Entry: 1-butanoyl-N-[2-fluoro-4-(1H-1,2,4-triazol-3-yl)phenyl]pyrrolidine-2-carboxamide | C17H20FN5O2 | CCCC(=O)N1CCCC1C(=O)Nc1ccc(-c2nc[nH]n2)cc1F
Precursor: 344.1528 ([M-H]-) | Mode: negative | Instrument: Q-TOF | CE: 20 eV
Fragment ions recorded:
344.1528 100
324.1480 57
274.1113 45
254.1049 16
185.0472 3
